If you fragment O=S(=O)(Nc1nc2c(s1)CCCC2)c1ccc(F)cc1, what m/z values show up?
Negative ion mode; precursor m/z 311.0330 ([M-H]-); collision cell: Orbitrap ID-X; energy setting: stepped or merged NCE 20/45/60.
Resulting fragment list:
Major: 95.030 [C6H4F-] / 158.991 / 311.033 [C13H12FN2O2S2-]. Moderate: 174.955. Minor: 146.960.
